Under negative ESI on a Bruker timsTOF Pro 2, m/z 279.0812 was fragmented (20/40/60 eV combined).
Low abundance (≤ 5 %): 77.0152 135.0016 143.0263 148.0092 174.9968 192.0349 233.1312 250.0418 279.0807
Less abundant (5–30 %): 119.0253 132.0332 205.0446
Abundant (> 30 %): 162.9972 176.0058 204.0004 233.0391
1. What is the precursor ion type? [M-H]-
2. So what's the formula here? C13H16N2O3S
3. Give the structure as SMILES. CCOC(=O)CSc1nc2ccc(OCC)cc2[nH]1
